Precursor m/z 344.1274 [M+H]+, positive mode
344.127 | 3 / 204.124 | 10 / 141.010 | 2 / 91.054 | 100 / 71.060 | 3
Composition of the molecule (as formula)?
C17H18ClN5O
What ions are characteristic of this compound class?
91.054 = benzyl/tropylium
2D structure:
CCn1nnnc1NCc1cc(Cl)ccc1OCc1ccccc1
Instrument:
Orbitrap ID-X
Which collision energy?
NCE 30%
